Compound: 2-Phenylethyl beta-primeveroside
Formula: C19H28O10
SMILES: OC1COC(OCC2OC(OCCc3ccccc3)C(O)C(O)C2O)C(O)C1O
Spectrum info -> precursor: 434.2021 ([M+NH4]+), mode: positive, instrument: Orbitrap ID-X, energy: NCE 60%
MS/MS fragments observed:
         m/z  intensidade   atribuição
     85.0281         1000      C4H5O2+
     69.0332          377       C4H5O+
     97.0282          351      C5H5O2+
     57.0333          304       C3H5O+
     73.0281          251      C3H5O2+
     61.0282          178      C2H5O2+
     55.0177          166       C3H3O+
    105.0696          101        C8H9+
     81.0332           88       C5H5O+
    127.0387           87      C6H7O3+
    109.0282           86      C6H5O2+
     45.0334           79       C2H5O+
     43.0178           70       C2H3O+
    115.0388           62      C5H7O3+
     71.0125           49      C3H3O2+
     87.0438           45      C4H7O2+
